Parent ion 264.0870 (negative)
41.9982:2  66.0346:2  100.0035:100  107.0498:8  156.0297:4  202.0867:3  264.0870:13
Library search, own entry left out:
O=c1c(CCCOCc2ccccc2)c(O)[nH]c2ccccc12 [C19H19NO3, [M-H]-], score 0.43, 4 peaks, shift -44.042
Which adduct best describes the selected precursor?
[M-H]-
Candidate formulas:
C8H16ClN5O3 (+0.4 ppm), C8H15F4NO4 (+2.1 ppm), C13H15NO5 (-2.8 ppm); 7 CHNOPSFCl formulas within 5 ppm
Which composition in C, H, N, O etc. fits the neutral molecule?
C13H15NO5
Report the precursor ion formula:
C13H14NO5-
Hydrogen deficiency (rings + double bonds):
7
Structure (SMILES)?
O=C(O)C1C(O)CCN1C(=O)OCc1ccccc1
Instrument:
Orbitrap ID-X
CE:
NCE 20%
